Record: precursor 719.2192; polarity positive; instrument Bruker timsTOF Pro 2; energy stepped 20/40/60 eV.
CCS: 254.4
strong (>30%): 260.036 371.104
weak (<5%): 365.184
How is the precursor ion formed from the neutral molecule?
[2M+Na]+
Monoisotopic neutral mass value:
348.1144
Molecular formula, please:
C17H20N2O4S
Which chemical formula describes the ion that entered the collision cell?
C34H40N4NaO8S2+
Top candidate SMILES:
O=C(O)C1CCCCN1C(=O)CCN1C(=O)CSc2ccccc21
